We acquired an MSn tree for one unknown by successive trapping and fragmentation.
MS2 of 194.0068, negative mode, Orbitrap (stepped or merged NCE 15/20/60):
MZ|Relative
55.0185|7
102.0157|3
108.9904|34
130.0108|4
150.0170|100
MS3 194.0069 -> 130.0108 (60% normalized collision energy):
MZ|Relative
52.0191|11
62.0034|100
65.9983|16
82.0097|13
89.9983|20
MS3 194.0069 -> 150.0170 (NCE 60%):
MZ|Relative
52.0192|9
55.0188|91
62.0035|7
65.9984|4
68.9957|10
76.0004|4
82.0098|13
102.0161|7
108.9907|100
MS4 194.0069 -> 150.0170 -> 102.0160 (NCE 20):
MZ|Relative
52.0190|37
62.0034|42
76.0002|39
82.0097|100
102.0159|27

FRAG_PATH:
C6H3F3NO3- -(CHFO2)-> C5H2F2NO-
C6H3F3NO3- -(CO2)-> C5H3F3NO- -(CHFO)-> C4H2F2N-
ADDUCT	[M-H]-
FORMULA	C6H4F3NO3
SMILES	Cc1nc(C(F)(F)F)c(C(=O)O)o1
